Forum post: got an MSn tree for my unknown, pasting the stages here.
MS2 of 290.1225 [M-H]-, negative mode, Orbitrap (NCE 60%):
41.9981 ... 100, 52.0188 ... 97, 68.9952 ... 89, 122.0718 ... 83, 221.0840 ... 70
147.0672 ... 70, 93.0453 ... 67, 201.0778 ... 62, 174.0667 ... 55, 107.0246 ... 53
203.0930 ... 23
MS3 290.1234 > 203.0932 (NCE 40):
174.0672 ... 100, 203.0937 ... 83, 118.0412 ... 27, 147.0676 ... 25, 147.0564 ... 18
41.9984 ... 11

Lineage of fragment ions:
C11H15F3N5O- -(CH4F3N)-> C10H11N4O-
{"formula": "C11H16F3N5O", "smiles": "NCCC(NC(=O)c1n[nH]c2c1CNCC2)C(F)(F)F"}
